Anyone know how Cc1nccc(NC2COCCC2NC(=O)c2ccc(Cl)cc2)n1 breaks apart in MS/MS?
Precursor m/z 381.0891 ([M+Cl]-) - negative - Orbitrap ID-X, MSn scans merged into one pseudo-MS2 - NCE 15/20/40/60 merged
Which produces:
High (over 30%)	345.1122, 381.0892
Mid (5 to 30%)	41.9981, 108.0563
Low (up to 5%)	233.1039
